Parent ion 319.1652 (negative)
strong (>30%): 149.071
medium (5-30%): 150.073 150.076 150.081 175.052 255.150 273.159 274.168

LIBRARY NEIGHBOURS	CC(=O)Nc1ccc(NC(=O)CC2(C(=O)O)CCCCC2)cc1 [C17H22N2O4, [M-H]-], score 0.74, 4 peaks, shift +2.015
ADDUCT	[M+HCOO]-
NEUTRAL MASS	274.1681
FORMULA	C16H22N2O2
FRAGMENTS	274.168 C16H22N2O2-; 273.159 C16H21N2O2-; 175.052 C9H7N2O2-; 150.081 C8H10N2O-; 149.071 C8H9N2O-
NAME	4-methyl-3-(2,2,3,3-tetramethylcyclopropaneamido)benzamide
SMILES	C(=O)(Nc1cc(C(N)=O)ccc1C)C1C(C)(C)C1(C)C
INSTRUMENT	Bruker timsTOF Pro 2
COLLISION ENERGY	40 eV
CCS	180.2
